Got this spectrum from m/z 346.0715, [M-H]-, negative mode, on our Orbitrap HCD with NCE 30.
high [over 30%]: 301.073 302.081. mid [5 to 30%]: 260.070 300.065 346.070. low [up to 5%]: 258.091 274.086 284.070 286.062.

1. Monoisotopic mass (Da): 347.0794
2. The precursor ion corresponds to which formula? C20H12NO5-
3. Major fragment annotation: 302.081 C19H12NO3-; 301.073 C19H11NO3-; 300.065 C19H10NO3-; 274.086 C18H12NO2-; 258.091 C18H12NO-
4. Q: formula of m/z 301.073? C19H11NO3-
5. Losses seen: CO2 (carbon dioxide) to 302.081; CH2O2 (formic acid (or H2O + CO)) to 300.065
6. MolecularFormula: C20H13NO5
7. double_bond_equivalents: 15
8. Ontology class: Benzopyrans / 1-benzopyrans
9. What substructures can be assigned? lactone; phenol; aniline nitrogen; benzene ring
10. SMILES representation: c12ccc(O)cc1Oc1cc(O)ccc1C21OC(=O)c2cc(N)ccc21
11. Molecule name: 5-Aminofluorescein
